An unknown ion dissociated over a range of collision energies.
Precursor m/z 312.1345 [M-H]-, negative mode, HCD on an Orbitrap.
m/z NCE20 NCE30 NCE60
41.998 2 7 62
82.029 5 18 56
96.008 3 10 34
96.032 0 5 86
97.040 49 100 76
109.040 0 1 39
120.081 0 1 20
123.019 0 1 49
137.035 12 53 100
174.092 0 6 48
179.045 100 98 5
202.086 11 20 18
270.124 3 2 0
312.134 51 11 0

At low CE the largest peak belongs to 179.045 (C8H7N2O3-); by high CE, 137.035 (C6H5N2O2-) is largest.
- What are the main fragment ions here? 202.086 C12H12NO2-, 179.045 C8H7N2O3-, 174.092 C11H12NO-, 137.035 C6H5N2O2-, 123.019 C5H3N2O2-, 120.081 C8H10N-, 109.040 C5H5N2O-, 97.040 C4H5N2O-
- Provide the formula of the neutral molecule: C17H19N3O3
- What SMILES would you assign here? CCc1ccc(N2CC(C(=O)Nc3cc(C)on3)CC2=O)cc1
- Compound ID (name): 1-(4-ethylphenyl)-N-(5-methyl-1,2-oxazol-3-yl)-5-oxopyrrolidine-3-carboxamide
